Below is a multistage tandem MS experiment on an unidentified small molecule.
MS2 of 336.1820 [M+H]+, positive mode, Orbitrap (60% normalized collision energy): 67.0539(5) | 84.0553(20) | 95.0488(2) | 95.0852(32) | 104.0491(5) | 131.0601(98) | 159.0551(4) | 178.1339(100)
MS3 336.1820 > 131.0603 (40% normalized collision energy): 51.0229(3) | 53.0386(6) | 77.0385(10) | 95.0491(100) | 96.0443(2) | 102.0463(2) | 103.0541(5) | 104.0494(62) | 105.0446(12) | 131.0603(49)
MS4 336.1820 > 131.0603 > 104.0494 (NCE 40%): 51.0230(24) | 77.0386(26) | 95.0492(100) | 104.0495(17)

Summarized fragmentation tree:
C19H22N5O+ -(C11H15N3O)-> C8H7N2+ -(CHN)-> C7H6N+
Empirical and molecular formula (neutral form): C19H21N5O. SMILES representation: O=C(Cc1[nH]nc2ccccc12)Nc1cc(C2CC3CCC2C3)[nH]n1.
